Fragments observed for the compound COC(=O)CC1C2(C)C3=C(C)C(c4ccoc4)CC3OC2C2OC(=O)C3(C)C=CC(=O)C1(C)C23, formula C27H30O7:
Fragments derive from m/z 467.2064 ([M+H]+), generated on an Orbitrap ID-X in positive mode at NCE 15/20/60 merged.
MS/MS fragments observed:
91.054 6 C7H7+
119.086 6 C9H11+
123.081 9 C8H11O+
135.081 16 C9H11O+
147.080 33
159.081 8 C11H11O+
173.096 6 C12H13O+
183.081 8 C13H11O+
197.097 8 C14H13O+
211.076 9 C14H11O2+
435.180 100 C26H27O6+
467.206 12 C27H31O7+
